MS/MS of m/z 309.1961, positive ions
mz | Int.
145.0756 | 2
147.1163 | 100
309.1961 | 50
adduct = [M+H]+
formula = C20H24N2O
fragments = 147.1163 C11H15+
smiles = C(c1ccc(C(C)CC)cc1)n1c(C(C)O)nc2ccccc21
instrument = Orbitrap ID-X
collision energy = NCE 20%
